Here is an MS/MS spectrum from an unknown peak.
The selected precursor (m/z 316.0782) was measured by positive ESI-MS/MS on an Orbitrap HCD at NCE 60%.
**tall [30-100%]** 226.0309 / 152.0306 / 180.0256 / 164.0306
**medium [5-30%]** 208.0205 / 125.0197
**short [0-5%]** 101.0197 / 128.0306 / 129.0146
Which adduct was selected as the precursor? [M+H]+
MolecularFormula: C17H11F2NO3
Propose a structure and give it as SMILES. COc1ccc(C(=O)c2c[nH]c3cc(F)c(F)cc3c2=O)cc1
